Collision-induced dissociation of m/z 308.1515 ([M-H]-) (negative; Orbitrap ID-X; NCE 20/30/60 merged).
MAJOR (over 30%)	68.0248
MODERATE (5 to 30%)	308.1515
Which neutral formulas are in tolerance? C13H24FNO6 (0.0 ppm), C17H19N5O (-0.6 ppm), C9H21ClFN9 (-1.5 ppm), C14H28FNOS2 (-2.8 ppm); 11 CHNOPSFCl formulas within 5 ppm
Q: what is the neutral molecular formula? C17H19N5O
Q: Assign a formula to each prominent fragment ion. 68.0248 C2H2N3-
Functional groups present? amide, benzene ring
Elucidated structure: Cc1ccc(C)n1CC(=O)Nc1ccc(Cn2cncn2)cc1
